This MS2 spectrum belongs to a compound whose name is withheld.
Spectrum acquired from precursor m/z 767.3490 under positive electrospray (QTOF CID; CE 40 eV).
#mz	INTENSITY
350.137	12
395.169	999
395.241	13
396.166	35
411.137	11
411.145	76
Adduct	[2M+Na]+
Formula	C19H24N4O4
Smiles	CCOC(=O)C1CCC(NC(=O)c2cc(C3CC3)nc3c2c(=O)[nH]n3C)C1
